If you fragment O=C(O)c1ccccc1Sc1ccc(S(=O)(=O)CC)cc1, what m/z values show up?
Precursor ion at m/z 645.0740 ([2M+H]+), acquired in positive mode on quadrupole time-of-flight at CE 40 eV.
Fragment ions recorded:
S (above 30% of base peak): 212.0296 [C13H8OS+],305.0301 [C15H13O3S2+]. M (5-30%): 276.9992 [C13H9O3S2+]. W (below 5%): 241.0679.
